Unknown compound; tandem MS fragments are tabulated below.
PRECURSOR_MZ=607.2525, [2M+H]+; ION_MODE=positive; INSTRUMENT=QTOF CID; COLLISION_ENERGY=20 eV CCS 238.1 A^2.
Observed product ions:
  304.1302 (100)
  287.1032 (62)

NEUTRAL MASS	303.1219
PRECURSOR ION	C30H35N6O8+
FRAGMENTS	304.1302 C15H18N3O4+; 287.1032 C15H15N2O4+
FORMULA	C15H17N3O4
RDBE	9
GROUPS	amide, methoxy, benzene ring
SMILES	COc1ccc(C(N)=O)cc1NC(=O)Cc1c(C)noc1C
